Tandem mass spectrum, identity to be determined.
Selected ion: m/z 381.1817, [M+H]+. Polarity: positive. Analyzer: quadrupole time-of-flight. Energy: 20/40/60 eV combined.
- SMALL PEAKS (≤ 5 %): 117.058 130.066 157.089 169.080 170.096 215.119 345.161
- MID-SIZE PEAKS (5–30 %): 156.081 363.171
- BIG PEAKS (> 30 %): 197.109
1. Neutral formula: C22H24N2O4
2. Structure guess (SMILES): COc1cc(CO)c(OCc2nn(-c3ccccc3)c3c2CCC3)c(CO)c1
3. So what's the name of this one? [3-(hydroxymethyl)-5-methoxy-2-({1-phenyl-1H,4H,5H,6H-cyclopenta[c]pyrazol-3-yl}methoxy)phenyl]methanol
